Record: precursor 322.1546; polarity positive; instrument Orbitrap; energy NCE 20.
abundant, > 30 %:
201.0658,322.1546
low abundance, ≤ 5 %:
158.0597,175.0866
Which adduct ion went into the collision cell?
[M+H]+
Candidate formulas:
C19H19N3O2 (-1.3 ppm), C10H21FN7O2P (-1.6 ppm), C12H24F4NO2P (-2.4 ppm), C13H24ClF4NO (-2.9 ppm), C12H19N9S (-3.4 ppm); 17 CHNOPSFCl formulas within 5 ppm
Formula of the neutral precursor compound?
C19H19N3O2
What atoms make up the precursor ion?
C19H20N3O2+
What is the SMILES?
O=C(NCCc1ccccc1)NCc1ccc(-c2ccco2)nc1
